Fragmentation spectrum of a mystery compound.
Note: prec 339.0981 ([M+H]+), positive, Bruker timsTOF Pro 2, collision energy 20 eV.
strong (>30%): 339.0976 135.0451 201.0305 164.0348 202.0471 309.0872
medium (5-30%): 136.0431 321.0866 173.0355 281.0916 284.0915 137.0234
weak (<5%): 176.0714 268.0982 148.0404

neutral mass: 338.0903
precursor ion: C18H15N2O5+
fragments: 321.0866 C18H13N2O4+; 309.0872 C17H13N2O4+; 201.0305 C10H5N2O3+; 173.0355 C9H5N2O2+; 164.0348 C8H6NO3+
neutral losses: H2O (water) to 321.0866, CH2O (formaldehyde) to 309.0872
formula: C18H14N2O5
rdbe: 13
groups: amide; methoxy; benzene ring
smiles: COc1ccccc1-c1cc(C(=O)Nc2ccc3c(c2)OCO3)no1
name: N-(1,3-dioxaindan-5-yl)-5-(2-methoxyphenyl)-1,2-oxazole-3-carboxamide
